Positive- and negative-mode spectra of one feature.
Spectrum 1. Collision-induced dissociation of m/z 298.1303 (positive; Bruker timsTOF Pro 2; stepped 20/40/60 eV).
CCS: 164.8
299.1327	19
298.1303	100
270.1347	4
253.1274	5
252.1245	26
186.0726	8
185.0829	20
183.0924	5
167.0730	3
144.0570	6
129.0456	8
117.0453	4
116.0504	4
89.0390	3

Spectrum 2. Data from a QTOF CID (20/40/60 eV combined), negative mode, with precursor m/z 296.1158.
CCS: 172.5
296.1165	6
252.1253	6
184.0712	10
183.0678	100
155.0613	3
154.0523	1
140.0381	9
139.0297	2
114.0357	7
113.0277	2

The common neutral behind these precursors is 297.1230 from 298.1303 as [M+H]+, 297.1231 from 296.1158 as [M-H]-.
FORMULA: C15H15N5O2
FRAGMENTS: from the [M-H]- precursor, 252.1253 C14H14N5-; 183.0678 C10H7N4-
SMILES: Cc1nnc2c3ccccc3c(N3CCCC3C(=O)O)nn12
